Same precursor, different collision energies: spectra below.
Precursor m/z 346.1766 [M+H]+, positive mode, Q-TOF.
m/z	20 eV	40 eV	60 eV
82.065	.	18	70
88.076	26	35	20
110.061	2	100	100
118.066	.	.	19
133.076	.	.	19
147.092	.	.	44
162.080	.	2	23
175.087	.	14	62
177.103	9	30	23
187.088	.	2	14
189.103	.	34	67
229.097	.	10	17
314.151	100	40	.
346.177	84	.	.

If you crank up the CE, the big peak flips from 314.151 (C17H20N3O3+) to 110.061 (C6H8NO+).
Identify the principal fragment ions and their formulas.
314.151 C17H20N3O3+; 229.097 C13H13N2O2+; 189.103 C11H13N2O+; 187.088 C11H11N2O+; 177.103 C10H13N2O+; 175.087 C10H11N2O+; 162.080 C9H10N2O+; 147.092 C9H11N2+
Formula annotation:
C18H23N3O4
Give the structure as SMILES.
COCCN1CC(C(=O)Nc2ccc3c(c2)CCC(=O)N3C)CC1=O
